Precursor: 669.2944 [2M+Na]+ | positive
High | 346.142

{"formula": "C20H21NO3", "instrument": "Bruker timsTOF Pro 2", "collision_energy": "stepped 20/40/60 eV", "ccs": "253.2"}
